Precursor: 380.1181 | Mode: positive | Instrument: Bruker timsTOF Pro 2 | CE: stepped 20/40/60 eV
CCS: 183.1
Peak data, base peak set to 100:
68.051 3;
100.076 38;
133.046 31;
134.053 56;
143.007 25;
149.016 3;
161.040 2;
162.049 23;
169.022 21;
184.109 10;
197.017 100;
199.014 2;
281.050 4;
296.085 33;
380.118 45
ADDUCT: [M+H]+
FORMULA: C18H19ClFN3O3
SMILES: COC1CC(c2nnc(C)o2)N(C(=O)C2CC2c2c(F)cccc2Cl)C1
